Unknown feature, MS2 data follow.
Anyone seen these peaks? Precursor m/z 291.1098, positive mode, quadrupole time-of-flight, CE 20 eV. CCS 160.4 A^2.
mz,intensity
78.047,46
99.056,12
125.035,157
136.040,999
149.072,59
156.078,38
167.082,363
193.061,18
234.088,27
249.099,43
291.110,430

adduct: [M+H]+
formula: C13H14N4O4
smiles: Cc1cc(NC(=O)N(C)Cc2ccccc2[N+](=O)[O-])no1
